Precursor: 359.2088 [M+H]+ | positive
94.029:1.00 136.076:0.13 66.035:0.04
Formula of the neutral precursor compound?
C19H26N4O3
What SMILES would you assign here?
CC(C)n1cccc1C(=O)NCC1CC(c2nc(C3CC3)no2)CC1O
Which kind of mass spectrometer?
Bruker timsTOF Pro 2
Collision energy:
60 eV
CCS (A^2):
197.1
